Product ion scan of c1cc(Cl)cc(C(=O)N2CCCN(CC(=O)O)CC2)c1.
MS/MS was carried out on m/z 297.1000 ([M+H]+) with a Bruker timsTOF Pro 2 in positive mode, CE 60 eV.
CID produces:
- 111.000 <100> (C6H4Cl+)
- 138.997 <31>
- 75.024 <10> (C6H3+)
- 74.016 <4> (C6H2+)
